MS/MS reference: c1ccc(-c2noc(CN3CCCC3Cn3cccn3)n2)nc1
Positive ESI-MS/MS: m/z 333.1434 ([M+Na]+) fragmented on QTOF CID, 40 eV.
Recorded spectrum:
[84.0814,54][C5H10N+] [96.0810,1000][C6H10N+] [116.0633,23] [164.1191,95][C9H14N3+]
